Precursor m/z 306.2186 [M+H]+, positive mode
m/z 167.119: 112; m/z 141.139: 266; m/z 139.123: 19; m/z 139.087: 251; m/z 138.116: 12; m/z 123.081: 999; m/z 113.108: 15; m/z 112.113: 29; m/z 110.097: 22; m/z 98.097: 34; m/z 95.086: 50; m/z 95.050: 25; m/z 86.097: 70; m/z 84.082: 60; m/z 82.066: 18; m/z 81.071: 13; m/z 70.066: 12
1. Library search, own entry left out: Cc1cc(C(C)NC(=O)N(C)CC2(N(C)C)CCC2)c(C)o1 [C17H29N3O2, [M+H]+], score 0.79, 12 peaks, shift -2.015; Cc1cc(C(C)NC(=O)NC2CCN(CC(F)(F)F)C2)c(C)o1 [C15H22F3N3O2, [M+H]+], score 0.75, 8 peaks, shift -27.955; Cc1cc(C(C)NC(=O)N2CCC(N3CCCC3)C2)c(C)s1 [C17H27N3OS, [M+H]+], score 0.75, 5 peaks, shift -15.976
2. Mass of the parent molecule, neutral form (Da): 305.2103
3. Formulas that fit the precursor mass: C15H32NO3P (-2.2 ppm), C17H27N3O2 (+3.3 ppm), C10H24FN9O (+8.3 ppm), C22H27N (-9.9 ppm); 10 CHNOPSFCl formulas within 10 ppm
4. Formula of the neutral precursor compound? C17H27N3O2
5. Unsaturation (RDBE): 6
6. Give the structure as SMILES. Cc1cc(C(C)NC(=O)N2CCCN(C3CC3)CC2)c(C)o1
7. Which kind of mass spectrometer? Bruker timsTOF Pro 2
8. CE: 40 eV
9. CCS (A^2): 170.1
